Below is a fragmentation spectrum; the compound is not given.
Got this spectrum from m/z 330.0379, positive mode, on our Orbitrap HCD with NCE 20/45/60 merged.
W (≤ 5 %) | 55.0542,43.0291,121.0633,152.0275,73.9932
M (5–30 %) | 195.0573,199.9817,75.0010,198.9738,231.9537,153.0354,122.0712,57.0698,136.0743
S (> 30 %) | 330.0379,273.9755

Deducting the [M+H]+ adduct from the precursor gives 330.0379 - 1.0073 = 329.0306 Da.
The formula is C11H16BrN5S (-1.1 ppm, RDBE 6).
How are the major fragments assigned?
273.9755 C7H9BrN5S+, loss of butene (C4H8)
195.0573 C7H9N5S+, loss of C4H8Br
57.0698 C4H9+, loss of C7H8BrN5S; butyl cation
55.0542 C4H7+, loss of C7H10BrN5S
Fragment-to-structure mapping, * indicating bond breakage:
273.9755 *Nc1nnc(-c2nn(C)c(C)c2Br)s1
195.0573 *Nc1nnc(-c2nn(C)c(C)c2*)s1
57.0698 *CC(C)C
55.0542 *CC(C)C
The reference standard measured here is N-[5-(4-bromo-1,5-dimethyl-1H-pyrazol-3-yl)-1,3,4-thiadiazol-2-yl]-N-isobutylamine, C11H16BrN5S, Cn1nc(-c2nnc(NCC(C)C)s2)c(Br)c1C.
